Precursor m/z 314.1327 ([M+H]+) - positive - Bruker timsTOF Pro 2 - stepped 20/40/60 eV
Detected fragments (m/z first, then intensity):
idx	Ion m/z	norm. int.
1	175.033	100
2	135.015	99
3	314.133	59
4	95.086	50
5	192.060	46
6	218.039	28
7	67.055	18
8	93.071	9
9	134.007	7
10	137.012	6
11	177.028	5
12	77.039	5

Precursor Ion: C17H20N3OS+
Fragments: 218.039 C10H8N3OS+; 192.060 C9H10N3S+; 175.033 C9H7N2S+; 95.086 C7H11+; 67.055 C5H7+
Formula: C17H19N3OS
Groups: amide; pyridine; thiazole
Smiles: O=C(NCc1nc(-c2ccccn2)cs1)C(C1CC1)C1CC1
Name: 2,2-dicyclopropyl-N-{[4-(pyridin-2-yl)-1,3-thiazol-2-yl]methyl}acetamide
